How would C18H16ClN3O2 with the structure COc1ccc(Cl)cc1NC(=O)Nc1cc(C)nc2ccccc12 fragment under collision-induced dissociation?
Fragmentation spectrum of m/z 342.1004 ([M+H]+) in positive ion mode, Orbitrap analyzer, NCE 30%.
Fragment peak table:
mz <- c(159.092, 160.076, 185.071, 342.100)
intensity <- c(100, 3, 75, 4)
